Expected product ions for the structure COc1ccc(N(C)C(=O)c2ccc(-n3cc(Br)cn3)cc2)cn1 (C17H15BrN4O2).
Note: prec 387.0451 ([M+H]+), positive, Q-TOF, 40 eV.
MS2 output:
123.0564	3
137.0718	7
142.0536	2
155.0734	4
157.0766	3
171.0566	3
185.0720	20
220.9712	4
235.9953	6
246.9744	7
248.9665	59
261.9979	100
262.9819	3
355.0203	3
387.0464	12
